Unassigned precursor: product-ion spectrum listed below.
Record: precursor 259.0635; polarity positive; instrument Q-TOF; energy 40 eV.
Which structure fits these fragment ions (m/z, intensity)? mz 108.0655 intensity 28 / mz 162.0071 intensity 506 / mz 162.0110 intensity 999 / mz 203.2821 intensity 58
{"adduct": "[M+H-NH3]+", "precursor_ion": "C14H12ClN2O+", "formula": "C14H14ClN3O", "groups": "amide, primary amine, benzene ring, pyridine, pyrrolidine, aryl chloride", "smiles": "NC1CCN(C(=O)c2ccc3ccc(Cl)cc3n2)C1", "name": "(3R)-1-(7-chloroquinoline-2-carbonyl)pyrrolidin-3-amine"}
